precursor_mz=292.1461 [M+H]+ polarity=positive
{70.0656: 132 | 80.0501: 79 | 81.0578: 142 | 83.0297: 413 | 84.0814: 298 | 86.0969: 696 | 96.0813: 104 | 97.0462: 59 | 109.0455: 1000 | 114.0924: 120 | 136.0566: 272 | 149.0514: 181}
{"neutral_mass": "291.1383", "formula": "C15H18FN3O2", "fragments": "149.0514 C8H6FN2+; 114.0924 C6H12NO+; 109.0455 C7H6F+; 96.0813 C6H10N+; 86.0969 C5H12N+; 84.0814 C5H10N+; 81.0578 C5H7N+; 70.0656 C4H8N+", "diagnostic_ions": "109.0455 = fluorobenzyl", "smiles": "Cc1ccc(-c2noc(C3CN(C)CC(C)O3)n2)cc1F", "instrument": "Bruker timsTOF Pro 2", "collision_energy": "60 eV", "ccs": "177.4"}
